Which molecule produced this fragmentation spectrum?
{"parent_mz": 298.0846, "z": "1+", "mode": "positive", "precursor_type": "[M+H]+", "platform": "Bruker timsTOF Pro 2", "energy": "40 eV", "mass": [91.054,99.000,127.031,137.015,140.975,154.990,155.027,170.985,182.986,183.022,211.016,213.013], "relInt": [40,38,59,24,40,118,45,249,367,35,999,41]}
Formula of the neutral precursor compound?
C14H16ClNO4
Deduced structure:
O=C(c1cc(Cl)c2c(c1)OCCCO2)N1CCC1CO
Known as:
[1-(9-chloro-3,4-dihydro-2H-1,5-benzodioxepine-7-carbonyl)azetidin-2-yl]methanol
